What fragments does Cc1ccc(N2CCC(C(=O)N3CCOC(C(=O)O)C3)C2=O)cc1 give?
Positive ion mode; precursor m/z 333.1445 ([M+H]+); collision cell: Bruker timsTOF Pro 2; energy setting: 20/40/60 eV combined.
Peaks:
86.0606 19
91.0549 10
117.0580 5
118.0657 12
120.0815 4
130.0659 5
131.0730 10
132.0448 10
132.0665 8
132.0810 6
146.0611 8
146.0974 12
156.0816 4
174.0922 71
202.0874 38
220.0978 5
245.1288 4
287.1397 100
333.1455 80
